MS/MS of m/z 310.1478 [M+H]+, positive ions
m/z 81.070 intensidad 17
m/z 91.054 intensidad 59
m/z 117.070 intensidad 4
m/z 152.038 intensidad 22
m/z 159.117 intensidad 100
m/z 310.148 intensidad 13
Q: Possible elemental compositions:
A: C16H23NO3S (+2.1 ppm), C13H27NO3S2 (-8.8 ppm), C11H21F2N5OS (-9.6 ppm); 25 CHNOPSFCl formulas within 10 ppm
Q: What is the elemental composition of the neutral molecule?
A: C16H23NO3S
Q: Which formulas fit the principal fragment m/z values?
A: 159.117 C12H15+, 152.038 C4H10NO3S+, 117.070 C9H9+, 91.054 C7H7+, 81.070 C6H9+
Q: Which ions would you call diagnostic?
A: 91.054 = benzyl/tropylium
Q: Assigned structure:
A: CC(C(=O)NC1CCCCC1c1ccccc1)S(C)(=O)=O
Q: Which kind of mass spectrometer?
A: Bruker timsTOF Pro 2
Q: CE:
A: 20 eV
Q: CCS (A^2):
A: 164.8
